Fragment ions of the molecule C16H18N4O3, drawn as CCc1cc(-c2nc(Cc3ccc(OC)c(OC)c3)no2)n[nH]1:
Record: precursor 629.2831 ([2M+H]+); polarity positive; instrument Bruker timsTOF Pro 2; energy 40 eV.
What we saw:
30-100%: 123.0555 151.0759 193.0989 315.1441. 5-30%: 194.0824.
